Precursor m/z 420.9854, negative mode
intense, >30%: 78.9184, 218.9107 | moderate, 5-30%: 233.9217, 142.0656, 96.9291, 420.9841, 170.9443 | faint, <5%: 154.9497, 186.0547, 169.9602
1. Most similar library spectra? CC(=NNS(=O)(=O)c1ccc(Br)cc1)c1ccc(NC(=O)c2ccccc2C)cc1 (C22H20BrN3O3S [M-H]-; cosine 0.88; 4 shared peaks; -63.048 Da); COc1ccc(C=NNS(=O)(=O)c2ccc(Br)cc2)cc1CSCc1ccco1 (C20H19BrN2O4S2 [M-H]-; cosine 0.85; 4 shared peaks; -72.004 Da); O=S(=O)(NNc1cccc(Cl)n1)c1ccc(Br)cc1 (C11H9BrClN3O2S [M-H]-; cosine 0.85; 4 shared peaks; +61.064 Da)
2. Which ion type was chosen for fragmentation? [M-H]-
3. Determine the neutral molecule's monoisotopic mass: 421.9936
4. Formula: C17H15BrN2O4S
5. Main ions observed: 233.9217 C6H5BrNO2S-, 218.9107 C6H4BrO2S-, 78.9184 Br-
6. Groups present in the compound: carboxylic acid, sulfonamide, benzene ring, indole, aryl bromide
7. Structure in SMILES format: O=C(O)C(Cc1c[nH]c2ccccc12)NS(=O)(=O)c1ccc(Br)cc1
8. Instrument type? Orbitrap ID-X, MSn scans merged into one pseudo-MS2
9. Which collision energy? merged NCE 20/30/40/60
